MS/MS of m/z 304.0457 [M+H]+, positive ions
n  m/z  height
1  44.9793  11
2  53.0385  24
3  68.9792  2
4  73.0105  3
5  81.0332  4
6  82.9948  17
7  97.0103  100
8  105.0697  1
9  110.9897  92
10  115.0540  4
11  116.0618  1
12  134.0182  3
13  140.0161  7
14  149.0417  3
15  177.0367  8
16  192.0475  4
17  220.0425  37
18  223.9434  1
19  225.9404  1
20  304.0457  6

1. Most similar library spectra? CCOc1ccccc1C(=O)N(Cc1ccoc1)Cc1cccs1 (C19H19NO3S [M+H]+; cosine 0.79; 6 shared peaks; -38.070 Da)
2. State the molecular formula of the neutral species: C15H13NO2S2
3. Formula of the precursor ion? C15H14NO2S2+
4. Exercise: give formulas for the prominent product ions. 220.0425 C11H10NO2S+; 110.9897 C5H3OS+; 97.0103 C5H5S+; 82.9948 C4H3S+; 53.0385 C4H5+
5. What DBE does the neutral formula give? 10
6. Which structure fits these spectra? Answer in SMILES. O=C(c1ccsc1)N(Cc1ccoc1)Cc1cccs1
7. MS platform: Orbitrap ID-X, MSn scans merged into one pseudo-MS2
8. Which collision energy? NCE 15/20/40/60 merged
